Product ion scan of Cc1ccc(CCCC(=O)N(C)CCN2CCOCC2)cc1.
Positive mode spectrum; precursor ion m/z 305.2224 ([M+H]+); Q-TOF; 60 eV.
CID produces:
productMz: [77.038, 79.054, 91.054, 93.070, 103.054, 105.070, 112.076, 114.091, 115.054, 117.070, 119.086, 127.054, 128.062, 131.086, 143.086, 218.154]
rel: [11, 10, 41, 5, 14, 100, 39, 3, 6, 25, 50, 2, 15, 2, 6, 10]
